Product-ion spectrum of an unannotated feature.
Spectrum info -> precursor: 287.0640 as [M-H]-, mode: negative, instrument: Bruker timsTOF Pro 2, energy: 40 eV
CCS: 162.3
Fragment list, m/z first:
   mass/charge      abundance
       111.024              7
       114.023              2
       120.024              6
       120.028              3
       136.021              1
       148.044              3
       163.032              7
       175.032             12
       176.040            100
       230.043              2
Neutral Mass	288.0710
Precursor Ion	C15H9F2N2O2-
Formula	C15H10F2N2O2
Rdbe	11
Groups	benzene ring; pyrimidine; aryl fluoride
Name	7-fluoro-2-[(4-fluorophenoxy)methyl]-3,4-dihydroquinazolin-4-one
Smiles	O=c1[nH]c(COc2ccc(F)cc2)nc2cc(F)ccc12
